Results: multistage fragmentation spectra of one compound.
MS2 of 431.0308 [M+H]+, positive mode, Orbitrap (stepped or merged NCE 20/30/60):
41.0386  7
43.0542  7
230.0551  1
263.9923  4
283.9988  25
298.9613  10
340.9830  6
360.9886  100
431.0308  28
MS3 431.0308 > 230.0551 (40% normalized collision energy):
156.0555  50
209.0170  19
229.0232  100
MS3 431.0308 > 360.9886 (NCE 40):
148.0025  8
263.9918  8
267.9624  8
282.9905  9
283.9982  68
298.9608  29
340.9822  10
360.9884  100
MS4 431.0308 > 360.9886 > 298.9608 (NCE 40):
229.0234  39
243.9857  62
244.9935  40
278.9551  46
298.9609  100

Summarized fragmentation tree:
C17H15Cl2F2N4OS+ -(C4H6O)-> C13H9Cl2F2N4S+
formula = C17H14Cl2F2N4OS
class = Pyrazoles
smiles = CC(C)C(=O)Nc1ncc(-c2cc(C(F)F)nn2-c2c(Cl)cccc2Cl)s1
name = BMS-5
